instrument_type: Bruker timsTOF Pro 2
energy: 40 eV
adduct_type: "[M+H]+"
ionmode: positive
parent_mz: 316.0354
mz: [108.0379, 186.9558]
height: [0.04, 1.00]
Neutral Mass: 315.0270
Formula: C13H15BrFNO2
Smiles: O=C(O)C1CCCN(Cc2ccc(Br)cc2F)C1
